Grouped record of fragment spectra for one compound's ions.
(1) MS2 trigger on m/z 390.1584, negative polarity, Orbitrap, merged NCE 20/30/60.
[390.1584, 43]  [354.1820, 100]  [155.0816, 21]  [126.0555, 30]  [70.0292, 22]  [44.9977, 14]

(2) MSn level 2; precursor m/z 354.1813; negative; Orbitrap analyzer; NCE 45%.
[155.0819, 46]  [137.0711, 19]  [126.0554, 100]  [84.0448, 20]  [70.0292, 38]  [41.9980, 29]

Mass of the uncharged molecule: 355.1890 from 390.1584 as [M+Cl]-; 355.1886 from 354.1813 as [M-H]-.
Question: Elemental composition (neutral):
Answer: C20H25N3O3
Question: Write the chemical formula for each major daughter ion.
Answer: from the [M-H]- precursor, 155.0819 C7H11N2O2-; 126.0554 C6H8NO2-; 84.0448 C4H6NO-; 70.0292 C3H4NO-; 41.9980 CNO-
Question: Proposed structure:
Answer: CC1(C(=O)NC2CC(=O)N(C3CC3c3ccccc3)C2)CCC(=O)NC1
